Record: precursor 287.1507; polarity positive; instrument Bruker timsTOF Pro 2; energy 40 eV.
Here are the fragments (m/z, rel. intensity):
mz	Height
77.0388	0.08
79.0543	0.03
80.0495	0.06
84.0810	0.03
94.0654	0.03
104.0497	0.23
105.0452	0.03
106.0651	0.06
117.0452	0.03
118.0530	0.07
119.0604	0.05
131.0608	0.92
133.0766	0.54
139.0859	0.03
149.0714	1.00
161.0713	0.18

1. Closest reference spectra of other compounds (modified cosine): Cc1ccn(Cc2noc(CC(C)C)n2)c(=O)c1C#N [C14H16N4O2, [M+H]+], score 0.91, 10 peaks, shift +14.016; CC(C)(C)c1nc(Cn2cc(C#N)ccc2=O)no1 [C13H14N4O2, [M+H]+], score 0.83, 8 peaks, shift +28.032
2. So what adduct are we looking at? [M+H]+
3. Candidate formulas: C15H18N4O2 (+1.6 ppm), C12H19FN4O3 (-2.4 ppm), C12H24F2O3S (+7.0 ppm), C10H24FN2O4P (-8.2 ppm); 23 CHNOPSFCl formulas within 10 ppm
4. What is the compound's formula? C15H18N4O2
5. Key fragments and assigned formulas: 149.0714 C8H9N2O+; 133.0766 C8H9N2+; 131.0608 C8H7N2+
6. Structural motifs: nitrile; pyridine
7. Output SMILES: Cc1cc(C)n(Cc2noc(C(C)(C)C)n2)c(=O)c1C#N
